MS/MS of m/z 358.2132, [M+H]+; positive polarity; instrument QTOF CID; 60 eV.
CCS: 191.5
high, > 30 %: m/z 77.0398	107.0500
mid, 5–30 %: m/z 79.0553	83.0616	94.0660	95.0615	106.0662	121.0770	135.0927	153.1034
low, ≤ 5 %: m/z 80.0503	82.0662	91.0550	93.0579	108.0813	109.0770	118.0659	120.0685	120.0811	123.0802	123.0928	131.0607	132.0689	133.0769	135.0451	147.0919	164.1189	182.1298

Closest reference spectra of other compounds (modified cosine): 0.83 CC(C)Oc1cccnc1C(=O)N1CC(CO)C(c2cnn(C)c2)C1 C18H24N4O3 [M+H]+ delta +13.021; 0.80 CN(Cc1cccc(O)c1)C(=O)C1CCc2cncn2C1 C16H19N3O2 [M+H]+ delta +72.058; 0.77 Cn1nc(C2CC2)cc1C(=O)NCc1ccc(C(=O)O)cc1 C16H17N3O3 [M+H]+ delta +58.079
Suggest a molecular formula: C20H27N3O3
Top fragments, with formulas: 153.1034 C8H13N2O+, 135.0927 C8H11N2+, 121.0770 C7H9N2+, 107.0500 C7H7O+, 95.0615 C5H7N2+, 83.0616 C4H7N2+, 79.0553 C6H7+, 77.0398 C6H5+
Which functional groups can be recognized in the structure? amide; alcohol; benzene ring; pyrrolidine; pyrazole
Proposed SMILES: c1c(C2CN(C(=O)Cc3ccccc3OC(C)C)CC2CO)cnn1C
